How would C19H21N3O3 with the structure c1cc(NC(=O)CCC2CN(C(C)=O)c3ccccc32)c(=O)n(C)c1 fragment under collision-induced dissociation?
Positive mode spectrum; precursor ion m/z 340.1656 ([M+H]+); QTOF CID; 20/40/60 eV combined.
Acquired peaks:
[103.0548, 2]
[107.0611, 3]
[110.0483, 3]
[125.0719, 100]
[130.0660, 89]
[172.0766, 8]
[174.0923, 19]
[216.1025, 7]
[298.1556, 3]
[322.1549, 5]
[340.1662, 18]
